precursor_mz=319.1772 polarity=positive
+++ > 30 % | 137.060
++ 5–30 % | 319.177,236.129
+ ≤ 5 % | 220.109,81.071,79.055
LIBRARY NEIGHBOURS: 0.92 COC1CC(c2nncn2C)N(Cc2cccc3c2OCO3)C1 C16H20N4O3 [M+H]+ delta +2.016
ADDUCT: [M+H]+
CANDIDATE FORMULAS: C9H22N10OS (+0.1 ppm), C16H22N4O3 (+2.3 ppm), C12H26F3N2O2P (+4.8 ppm); 24 CHNOPSFCl formulas within 10 ppm
FORMULA: C16H22N4O3
GROUPS: amide; methoxy; pyrrolidine; furan
SMILES: CCc1oc(C(=O)N2CC(OC)CC2c2nncn2C)cc1C
NAME: 3-[(2S,4R)-1-(5-ethyl-4-methylfuran-2-carbonyl)-4-methoxypyrrolidin-2-yl]-4-methyl-4H-1,2,4-triazole
INSTRUMENT: Bruker timsTOF Pro 2
COLLISION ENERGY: 20/40/60 eV combined
CCS: 179.2
